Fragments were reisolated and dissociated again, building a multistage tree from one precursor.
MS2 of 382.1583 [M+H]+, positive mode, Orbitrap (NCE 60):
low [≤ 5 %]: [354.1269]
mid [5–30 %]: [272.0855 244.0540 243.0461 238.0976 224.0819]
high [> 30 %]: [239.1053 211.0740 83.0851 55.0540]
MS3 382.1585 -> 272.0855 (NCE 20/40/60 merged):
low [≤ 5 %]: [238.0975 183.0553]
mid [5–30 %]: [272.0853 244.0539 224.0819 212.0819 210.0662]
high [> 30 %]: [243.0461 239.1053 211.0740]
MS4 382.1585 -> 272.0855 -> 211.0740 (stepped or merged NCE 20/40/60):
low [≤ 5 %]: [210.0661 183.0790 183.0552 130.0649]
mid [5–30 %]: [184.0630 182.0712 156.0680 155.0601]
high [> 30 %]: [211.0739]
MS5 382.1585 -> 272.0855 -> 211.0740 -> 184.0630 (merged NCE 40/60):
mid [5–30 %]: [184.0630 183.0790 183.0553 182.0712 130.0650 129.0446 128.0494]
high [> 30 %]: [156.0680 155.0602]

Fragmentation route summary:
C21H24N3O2S+ -(C7H10O)-> C14H14N3OS+
1. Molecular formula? C21H23N3O2S
2. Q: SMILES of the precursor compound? CCN1C(=O)c2cccnc2Sc2cc(NC(=O)C3CCCCC3)ccc21
3. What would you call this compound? N-(6-ETHYL-5-OXO-5,6-DIHYDROPYRIDO[2,3-B][1,5]BENZOTHIAZEPIN-9-YL)CYCLOHEXANECARBOXAMIDE
